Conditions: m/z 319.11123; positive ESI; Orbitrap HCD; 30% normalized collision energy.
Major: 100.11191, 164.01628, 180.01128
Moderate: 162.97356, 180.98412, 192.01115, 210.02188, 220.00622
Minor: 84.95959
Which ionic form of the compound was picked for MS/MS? [M+H]+. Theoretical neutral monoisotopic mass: 318.1038. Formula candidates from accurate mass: C16H18N2O3S (+0.4 ppm), C13H22ClF3OS (+2.4 ppm), C11H25Cl2N2O2P (+2.8 ppm), C10H19N6O2PS (+3.7 ppm); 34 CHNOPSFCl formulas within 5 ppm. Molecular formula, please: C16H18N2O3S. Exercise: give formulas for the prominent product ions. 220.00622 C10H6NO3S+; 192.01115 C9H6NO2S+; 180.01128 C8H6NO2S+; 164.01628 C8H6NOS+; 100.11191 C6H14N+. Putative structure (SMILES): CC1CCCCN1C(=O)Cn1c(=O)sc2ccccc2c1=O.
